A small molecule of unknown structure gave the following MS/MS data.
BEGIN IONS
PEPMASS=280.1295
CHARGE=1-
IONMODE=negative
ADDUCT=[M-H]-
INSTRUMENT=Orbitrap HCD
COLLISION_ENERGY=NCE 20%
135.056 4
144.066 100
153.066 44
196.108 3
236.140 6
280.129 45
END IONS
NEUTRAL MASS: 281.1376
FRAGMENTS: 236.140 C12H18N3O2-; 144.066 C6H10NO3-; 135.056 C7H7N2O-
FORMULA: C13H19N3O4
SMILES: Cc1n[nH]c(C)c1CC(=O)N1CCOC(CC(=O)O)C1
